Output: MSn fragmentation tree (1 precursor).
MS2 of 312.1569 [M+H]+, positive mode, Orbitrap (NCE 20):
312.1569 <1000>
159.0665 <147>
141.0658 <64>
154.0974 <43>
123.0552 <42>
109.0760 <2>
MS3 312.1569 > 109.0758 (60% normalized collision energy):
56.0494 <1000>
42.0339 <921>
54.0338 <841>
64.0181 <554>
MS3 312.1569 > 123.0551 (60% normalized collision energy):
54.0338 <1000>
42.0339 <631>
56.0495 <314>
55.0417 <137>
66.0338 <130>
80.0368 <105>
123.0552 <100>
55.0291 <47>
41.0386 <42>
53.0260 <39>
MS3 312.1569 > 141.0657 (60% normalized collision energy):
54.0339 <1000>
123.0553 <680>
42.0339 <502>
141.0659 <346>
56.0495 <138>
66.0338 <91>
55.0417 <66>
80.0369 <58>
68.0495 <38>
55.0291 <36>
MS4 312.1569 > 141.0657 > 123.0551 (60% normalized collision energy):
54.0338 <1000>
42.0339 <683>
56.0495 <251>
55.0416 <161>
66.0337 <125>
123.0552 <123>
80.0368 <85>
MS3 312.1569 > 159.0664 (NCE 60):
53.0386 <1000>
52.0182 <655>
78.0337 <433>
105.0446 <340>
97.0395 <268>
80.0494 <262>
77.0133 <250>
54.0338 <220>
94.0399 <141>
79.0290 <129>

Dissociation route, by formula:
C15H18N7O+ -(C9H11N5)-> C6H7N2O+
C15H18N7O+ -(C7H11N3O)-> C8H7N4+
formula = C15H17N7O
smiles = C(=O)(c1cc(C)n(C)n1)N(C)C1CN(c2nccnc2C#N)C1
